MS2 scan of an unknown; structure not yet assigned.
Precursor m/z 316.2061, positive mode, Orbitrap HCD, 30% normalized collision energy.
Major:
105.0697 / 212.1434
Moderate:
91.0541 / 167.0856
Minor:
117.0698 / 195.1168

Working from [M+H]+: M = 316.2061 - 1.0073 = 315.1988 Da.
Neutral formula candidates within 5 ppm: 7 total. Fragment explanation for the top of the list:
C23H25N +0.4 ppm, 100%
C13H23F2N7 +1.7 ppm, 96%
C20H26FNO -3.2 ppm, 100%
Tie-break: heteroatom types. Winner C23H25N (+0.4 ppm, RDBE 12); runner-up C20H26FNO needs more element kinds.
Interpreting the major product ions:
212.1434 C15H18N+, loss of C8H8
195.1168 C15H15+, loss of C8H11N
167.0856 C13H11+, loss of C10H15N
117.0698 C9H9+, loss of C14H17N
105.0697 C8H9+, loss of C15H17N
91.0541 C7H7+, loss of C16H19N; benzyl/tropylium
Substructures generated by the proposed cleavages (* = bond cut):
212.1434 *NCCC(c1ccccc1)c1ccccc1
195.1168 *CCC(c1ccccc1)c1ccccc1
167.0856 *C(c1ccccc1)c1ccccc1
105.0697 *C(C)c1ccccc1
Spectrum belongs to fendiline (C23H25N); structure given as CC(NCCC(c1ccccc1)c1ccccc1)c1ccccc1.
Ontology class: Diphenylmethanes
